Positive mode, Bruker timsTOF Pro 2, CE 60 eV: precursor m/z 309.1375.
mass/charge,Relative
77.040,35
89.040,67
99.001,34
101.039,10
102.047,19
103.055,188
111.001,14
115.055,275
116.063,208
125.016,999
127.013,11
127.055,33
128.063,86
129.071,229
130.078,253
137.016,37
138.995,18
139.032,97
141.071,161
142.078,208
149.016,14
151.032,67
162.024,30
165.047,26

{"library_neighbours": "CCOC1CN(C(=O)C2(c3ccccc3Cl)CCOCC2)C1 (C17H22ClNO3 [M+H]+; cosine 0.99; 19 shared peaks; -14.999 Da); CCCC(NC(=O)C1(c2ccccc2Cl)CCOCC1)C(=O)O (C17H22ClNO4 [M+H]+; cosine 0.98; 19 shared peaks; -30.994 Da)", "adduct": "[M+H]+", "neutral_mass": "308.1292", "formula": "C16H21ClN2O2", "fragments": "142.078 C11H10+; 141.071 C11H9+; 130.078 C10H10+; 129.071 C10H9+; 125.016 C7H6Cl+; 116.063 C9H8+; 115.055 C9H7+; 103.055 C8H7+", "diagnostic_ions": "125.016 = chlorobenzyl", "smiles": "NC1CCN(C(=O)C2(c3ccccc3Cl)CCOCC2)C1", "name": "(3R)-1-[4-(2-chlorophenyl)oxane-4-carbonyl]pyrrolidin-3-amine"}
